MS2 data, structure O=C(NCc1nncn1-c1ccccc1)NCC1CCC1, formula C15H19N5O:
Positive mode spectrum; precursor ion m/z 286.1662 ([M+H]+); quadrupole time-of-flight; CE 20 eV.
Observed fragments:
strong (>30%): 175.0987 [C9H11N4+]
medium (5-30%): 201.0775 [C10H9N4O+] 146.0718 [C8H8N3+] 158.0720 [C9H8N3+]
weak (<5%): 286.1670 [C15H20N5O+]
